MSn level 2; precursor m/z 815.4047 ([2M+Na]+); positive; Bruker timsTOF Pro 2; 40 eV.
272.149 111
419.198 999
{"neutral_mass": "396.2074", "formula": "C21H25FN6O", "precursor_ion": "C42H50F2N12NaO2+"}
